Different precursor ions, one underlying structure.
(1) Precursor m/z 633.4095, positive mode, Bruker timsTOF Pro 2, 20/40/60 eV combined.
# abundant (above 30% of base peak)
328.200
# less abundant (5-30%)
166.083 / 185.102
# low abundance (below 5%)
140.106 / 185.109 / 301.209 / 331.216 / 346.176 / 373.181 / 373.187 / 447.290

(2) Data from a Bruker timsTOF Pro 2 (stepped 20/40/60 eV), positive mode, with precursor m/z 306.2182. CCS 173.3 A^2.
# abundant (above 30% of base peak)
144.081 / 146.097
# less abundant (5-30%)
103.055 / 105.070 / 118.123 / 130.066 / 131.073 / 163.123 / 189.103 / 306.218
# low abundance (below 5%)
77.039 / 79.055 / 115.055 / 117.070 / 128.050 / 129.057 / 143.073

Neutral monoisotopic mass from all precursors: 305.2101 from 633.4095 as [2M+Na]+; 305.2109 from 306.2182 as [M+H]+.
What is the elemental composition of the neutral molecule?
C17H27N3O2
Which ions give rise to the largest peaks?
from the [2M+Na]+ precursor, 328.200 C17H27N3NaO2+, 185.109 C12H13N2+, 166.083 C7H13NNaO2+
Deduced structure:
CCCC(CCO)NC(=O)NC1CN(C)Cc2ccccc21
